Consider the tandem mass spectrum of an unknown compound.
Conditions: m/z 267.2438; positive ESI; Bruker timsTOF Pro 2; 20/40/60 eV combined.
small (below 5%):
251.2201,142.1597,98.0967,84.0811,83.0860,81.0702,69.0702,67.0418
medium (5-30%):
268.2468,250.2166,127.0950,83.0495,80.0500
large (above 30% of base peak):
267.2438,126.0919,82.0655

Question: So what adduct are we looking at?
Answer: [M+H]+
Question: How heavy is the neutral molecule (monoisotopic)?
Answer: 266.2358
Question: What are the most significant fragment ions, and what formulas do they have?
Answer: 250.2166 C16H28NO+; 142.1597 C9H20N+; 126.0919 C7H12NO+; 83.0495 C5H7O+; 82.0655 C5H8N+; 80.0500 C5H6N+; 69.0702 C5H9+; 67.0418 C4H5N+
Question: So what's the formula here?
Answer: C16H30N2O
Question: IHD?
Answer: 3
Question: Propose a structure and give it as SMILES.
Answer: N(CC1CCCCCCC1)C(=O)CC1CCNCC1
